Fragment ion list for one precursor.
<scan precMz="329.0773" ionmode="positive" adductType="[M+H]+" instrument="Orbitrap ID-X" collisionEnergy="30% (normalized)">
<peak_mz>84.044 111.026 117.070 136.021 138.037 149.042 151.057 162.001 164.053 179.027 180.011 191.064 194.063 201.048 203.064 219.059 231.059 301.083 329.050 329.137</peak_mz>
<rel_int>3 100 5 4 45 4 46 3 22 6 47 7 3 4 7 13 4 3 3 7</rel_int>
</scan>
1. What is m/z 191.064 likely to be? C10H11N2S+
2. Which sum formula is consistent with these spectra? C17H16N2OS2
3. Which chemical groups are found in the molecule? amide, benzene ring, thiophene, thiazole
4. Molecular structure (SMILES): O=C(c1nc2ccccc2s1)N(CCc1cccs1)C1CC1
